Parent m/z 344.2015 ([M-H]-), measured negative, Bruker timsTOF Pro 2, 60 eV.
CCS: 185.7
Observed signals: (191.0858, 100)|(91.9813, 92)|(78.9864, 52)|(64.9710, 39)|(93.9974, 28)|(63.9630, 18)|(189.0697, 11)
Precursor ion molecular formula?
C16H30N3O3S-
Formula:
C16H31N3O3S
Which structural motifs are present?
sulfonamide; urea; piperidine; long alkyl chain
Compound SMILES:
CS(=O)(=O)NCC1CCCCN1C(=O)NC1CCCCCCC1
State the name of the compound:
N-cyclooctyl-2-(methanesulfonamidomethyl)piperidine-1-carboxamide
